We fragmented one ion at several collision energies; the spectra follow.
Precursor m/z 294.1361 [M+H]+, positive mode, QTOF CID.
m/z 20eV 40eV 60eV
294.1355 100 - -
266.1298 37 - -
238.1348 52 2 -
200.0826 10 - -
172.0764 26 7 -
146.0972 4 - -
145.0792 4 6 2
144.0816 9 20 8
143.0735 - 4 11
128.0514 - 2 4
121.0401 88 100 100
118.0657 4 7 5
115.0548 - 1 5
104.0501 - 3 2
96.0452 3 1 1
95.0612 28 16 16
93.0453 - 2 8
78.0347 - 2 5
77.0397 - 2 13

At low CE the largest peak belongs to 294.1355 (C16H16N5O+); by high CE, 121.0401 (C6H5N2O+) is largest.
Question: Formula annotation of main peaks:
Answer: 121.0401 C6H5N2O+; 95.0612 C5H7N2+; 77.0397 C6H5+
Question: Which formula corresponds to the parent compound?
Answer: C16H15N5O
Question: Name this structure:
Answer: 2-(5-methyl-1-phenyl-1H-1,2,3-triazol-4-yl)-N-(pyridin-4-yl)acetamide
Question: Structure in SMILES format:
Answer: Cc1c(CC(=O)Nc2ccncc2)nnn1-c1ccccc1
